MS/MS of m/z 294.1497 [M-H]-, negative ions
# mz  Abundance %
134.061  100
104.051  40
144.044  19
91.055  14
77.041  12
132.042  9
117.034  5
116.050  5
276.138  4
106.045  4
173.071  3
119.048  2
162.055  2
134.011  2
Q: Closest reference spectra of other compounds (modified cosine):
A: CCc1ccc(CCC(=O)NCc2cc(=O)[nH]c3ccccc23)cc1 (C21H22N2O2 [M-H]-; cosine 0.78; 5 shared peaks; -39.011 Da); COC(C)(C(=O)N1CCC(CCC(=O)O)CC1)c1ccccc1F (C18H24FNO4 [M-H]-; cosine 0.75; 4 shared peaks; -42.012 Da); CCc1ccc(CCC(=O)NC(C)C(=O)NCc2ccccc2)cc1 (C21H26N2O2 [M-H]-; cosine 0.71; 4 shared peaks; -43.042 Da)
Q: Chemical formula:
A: C19H21NO2
Q: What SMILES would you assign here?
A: O=C(NCc1ccccc1CO)C1CCCc2ccccc21
Q: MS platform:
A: Bruker timsTOF Pro 2
Q: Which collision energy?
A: 40 eV
Q: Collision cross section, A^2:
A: 173.7
